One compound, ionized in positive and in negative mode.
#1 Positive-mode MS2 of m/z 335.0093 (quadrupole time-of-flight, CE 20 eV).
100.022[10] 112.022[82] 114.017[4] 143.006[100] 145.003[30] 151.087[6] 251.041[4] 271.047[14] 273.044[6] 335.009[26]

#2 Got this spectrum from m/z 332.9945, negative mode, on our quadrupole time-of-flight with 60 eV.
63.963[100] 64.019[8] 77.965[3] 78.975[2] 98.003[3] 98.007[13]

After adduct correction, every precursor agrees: 334.0020 from 335.0093 as [M+H]+; 334.0018 from 332.9945 as [M-H]-.
Give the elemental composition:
C12H12ClFN2O2S2
Assigned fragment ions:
from the [M-H]- precursor, 98.007 C4H4NS-; 77.965 NO2S-; 63.963 O2S-
Name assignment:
1-(3-chloro-4-fluorophenyl)-N-[(5-methyl-1,3-thiazol-2-yl)methyl]methanesulfonamide
Tentative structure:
Cc1cnc(CNS(=O)(=O)Cc2ccc(F)c(Cl)c2)s1
